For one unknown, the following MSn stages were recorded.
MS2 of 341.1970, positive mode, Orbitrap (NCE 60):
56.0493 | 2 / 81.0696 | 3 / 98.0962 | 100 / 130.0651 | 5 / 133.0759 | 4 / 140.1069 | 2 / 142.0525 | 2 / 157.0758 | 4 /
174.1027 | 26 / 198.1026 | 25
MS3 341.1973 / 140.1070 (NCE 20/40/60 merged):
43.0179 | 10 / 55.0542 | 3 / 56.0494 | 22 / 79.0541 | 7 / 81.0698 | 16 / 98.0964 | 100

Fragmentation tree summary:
C19H25N4O2+, minus C11H11N3O gives C8H14NO+
Adduct	[M+H]+
Formula	C19H24N4O2
Smiles	C1CCCC(NC(C)=O)(C(=O)Nc2cc(C)n(-c3ccccc3)n2)C1
